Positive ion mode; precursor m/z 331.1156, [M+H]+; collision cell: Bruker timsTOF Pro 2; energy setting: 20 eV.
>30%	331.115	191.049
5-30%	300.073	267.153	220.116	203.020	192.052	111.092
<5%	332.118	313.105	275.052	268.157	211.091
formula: C14H22N2O3S2
smiles: CNC(=O)C1CCN(S(=O)(=O)c2ccc(C(C)(C)C)s2)C1
